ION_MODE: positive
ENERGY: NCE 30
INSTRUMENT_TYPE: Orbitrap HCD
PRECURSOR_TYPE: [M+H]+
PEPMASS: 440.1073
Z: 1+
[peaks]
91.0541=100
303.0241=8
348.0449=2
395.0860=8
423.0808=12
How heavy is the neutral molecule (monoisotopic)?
439.1008
Elemental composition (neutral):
C21H22BrN5O
Major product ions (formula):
423.0808 C21H20BrN4O+, 395.0860 C20H20BrN4+, 303.0241 C13H12BrN4+, 91.0541 C7H7+
Losses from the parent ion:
H3N (ammonia) to 423.0808; CH3NO (formamide (or NH3 + CO)) to 395.0860
Write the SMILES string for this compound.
NC(=O)C1CCN(c2nnc(-c3cccc(Br)c3)n2Cc2ccccc2)CC1
Identified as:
1-[4-benzyl-5-(3-bromophenyl)-4H-1,2,4-triazol-3-yl]piperidine-4-carboxamide
